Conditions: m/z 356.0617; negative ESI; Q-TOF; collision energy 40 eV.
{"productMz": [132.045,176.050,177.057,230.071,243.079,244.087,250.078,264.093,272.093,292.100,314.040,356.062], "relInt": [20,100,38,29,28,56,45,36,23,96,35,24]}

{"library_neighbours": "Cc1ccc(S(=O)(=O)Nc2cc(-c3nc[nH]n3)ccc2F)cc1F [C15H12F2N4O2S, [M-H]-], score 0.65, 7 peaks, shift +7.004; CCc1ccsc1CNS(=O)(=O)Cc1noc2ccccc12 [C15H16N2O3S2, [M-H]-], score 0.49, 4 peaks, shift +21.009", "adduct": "[M-H]-", "candidate_formulas": "C16H12FN5O2S (-1.7 ppm), C18H13ClFN3O2 (+2.6 ppm), C14H19Cl2F2NO3 (-5.7 ppm), C8H19ClF2N3O6P (+6.1 ppm), C11H12FN7O4S (+9.6 ppm); 120 CHNOPSFCl formulas within 10 ppm", "formula": "C16H12FN5O2S", "fragments": "314.040 C15H9FN3O2S-", "name": "2-cyano-N-[2-fluoro-5-(1H-1,2,4-triazol-3-yl)phenyl]-3-methylbenzene-1-sulfonamide", "smiles": "Cc1cccc(S(=O)(=O)Nc2cc(-c3nc[nH]n3)ccc2F)c1C#N"}
